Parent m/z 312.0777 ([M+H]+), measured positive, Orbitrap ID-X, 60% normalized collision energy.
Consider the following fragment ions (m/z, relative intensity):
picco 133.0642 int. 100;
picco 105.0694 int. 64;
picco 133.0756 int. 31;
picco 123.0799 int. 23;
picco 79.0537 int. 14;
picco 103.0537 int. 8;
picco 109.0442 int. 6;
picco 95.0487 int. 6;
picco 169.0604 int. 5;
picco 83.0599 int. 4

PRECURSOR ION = C18H15ClNO2+
FRAGMENTS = 133.0642 C9H9O+; 123.0799 C8H11O+; 105.0694 C8H9+; 103.0537 C8H7+
FORMULA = C18H14ClNO2
SMILES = O(C(=O)c1ccc(C)c(C)c1)c1ccc(Cl)c2cccnc12
